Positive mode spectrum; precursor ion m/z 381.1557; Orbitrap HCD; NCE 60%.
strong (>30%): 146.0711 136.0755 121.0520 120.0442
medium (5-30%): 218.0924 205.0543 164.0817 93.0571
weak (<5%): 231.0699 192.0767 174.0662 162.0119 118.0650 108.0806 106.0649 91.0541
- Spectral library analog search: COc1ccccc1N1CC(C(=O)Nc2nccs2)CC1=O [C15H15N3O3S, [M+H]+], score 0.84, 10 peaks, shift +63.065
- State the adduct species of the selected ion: [M+H]+
- Candidate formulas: C20H20N4O4 (-0.1 ppm), C19H28Cl2F2O (-0.3 ppm), C12H21F5N4O4 (+0.3 ppm), C12H24N6O6S (+1.6 ppm), C14H26Cl2N6O2 (-2.6 ppm); 54 CHNOPSFCl formulas within 5 ppm
- Suggest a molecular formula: C20H20N4O4
- Molecular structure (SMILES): COc1ccccc1N1CC(C(=O)N2CCC(=O)Nc3ccncc32)CC1=O
